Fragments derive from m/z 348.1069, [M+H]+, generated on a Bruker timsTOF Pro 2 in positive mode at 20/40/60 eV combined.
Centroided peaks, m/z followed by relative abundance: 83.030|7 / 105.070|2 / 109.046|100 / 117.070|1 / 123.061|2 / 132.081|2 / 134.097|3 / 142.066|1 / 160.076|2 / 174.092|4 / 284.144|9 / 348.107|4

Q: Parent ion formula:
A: C18H19FNO3S+
Q: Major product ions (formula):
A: 134.097 C9H12N+; 109.046 C7H6F+
Q: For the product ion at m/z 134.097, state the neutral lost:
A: C9H7FO3S
Q: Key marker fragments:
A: 109.046 = fluorobenzyl
Q: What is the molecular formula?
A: C18H18FNO3S
Q: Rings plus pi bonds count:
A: 10
Q: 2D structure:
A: c1(F)ccc(CS(=O)(=O)CC(=O)N2CCc3ccccc3C2)cc1
